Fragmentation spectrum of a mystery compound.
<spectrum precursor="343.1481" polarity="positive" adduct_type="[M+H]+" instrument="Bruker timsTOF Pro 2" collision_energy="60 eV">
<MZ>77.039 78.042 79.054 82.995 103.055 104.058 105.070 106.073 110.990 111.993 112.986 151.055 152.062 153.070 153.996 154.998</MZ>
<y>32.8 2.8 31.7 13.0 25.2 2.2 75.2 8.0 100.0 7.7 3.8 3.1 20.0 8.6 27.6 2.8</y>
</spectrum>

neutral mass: 342.1402
precursor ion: C19H23N2O2S+
fragments: 153.996 C6H4NO2S+; 110.990 C5H3OS+; 105.070 C8H9+; 103.055 C8H7+; 82.995 C4H3S+; 79.054 C6H7+; 77.039 C6H5+
diagnostic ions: 77.039 = phenyl
formula: C19H22N2O2S
rdbe: 10
groups: amide, benzene ring, thiophene
name: N2-cyclopentyl-N2-(2-phenylethyl)thiophene-2,5-dicarboxamide
smiles: C(Cc1ccccc1)N(C(=O)c1ccc(C(N)=O)s1)C1CCCC1
